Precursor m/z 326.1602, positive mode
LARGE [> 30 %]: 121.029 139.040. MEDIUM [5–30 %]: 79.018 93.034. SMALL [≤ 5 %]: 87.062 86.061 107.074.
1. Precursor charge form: [M+H]+
2. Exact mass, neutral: 325.1525
3. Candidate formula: C16H23NO6
4. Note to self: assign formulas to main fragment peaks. 139.040 C7H7O3+; 121.029 C7H5O2+; 79.018 C5H3O+
5. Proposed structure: Cc1oc(CN(C)C(=O)C(C)OCC2CCCO2)cc1C(=O)O
6. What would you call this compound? 2-methyl-5-({N-methyl-2-[(oxolan-2-yl)methoxy]propanamido}methyl)furan-3-carboxylic acid
7. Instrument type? Bruker timsTOF Pro 2
8. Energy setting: 60 eV
9. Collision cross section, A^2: 176.3
